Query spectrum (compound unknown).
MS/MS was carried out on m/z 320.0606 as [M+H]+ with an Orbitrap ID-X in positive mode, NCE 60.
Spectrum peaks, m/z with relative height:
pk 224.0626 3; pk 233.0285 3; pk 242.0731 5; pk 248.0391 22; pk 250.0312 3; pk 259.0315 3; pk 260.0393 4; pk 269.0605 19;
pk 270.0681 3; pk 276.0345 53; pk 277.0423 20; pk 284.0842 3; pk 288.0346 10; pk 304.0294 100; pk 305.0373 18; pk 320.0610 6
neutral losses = CH3 (a methyl radical) to 305.0373; CH4O (methanol) to 288.0346
formula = C15H11ClFN3O2
groups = phenol, methoxy, aniline nitrogen, benzene ring, pyrimidine, aryl fluoride, aryl chloride
smiles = COc1cc2ncnc(Nc3ccc(F)c(Cl)c3)c2cc1O
